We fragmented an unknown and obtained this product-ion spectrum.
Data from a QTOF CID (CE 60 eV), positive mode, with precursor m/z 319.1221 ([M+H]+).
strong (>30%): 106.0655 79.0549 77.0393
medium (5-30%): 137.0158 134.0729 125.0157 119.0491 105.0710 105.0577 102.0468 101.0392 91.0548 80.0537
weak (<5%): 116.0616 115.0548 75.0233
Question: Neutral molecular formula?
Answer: C17H19ClN2O2
Question: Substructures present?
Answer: amide, methoxy, benzene ring, aryl chloride
Question: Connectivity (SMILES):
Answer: COCC(NC(=O)c1[nH]ccc1C1CC1)c1cccc(Cl)c1
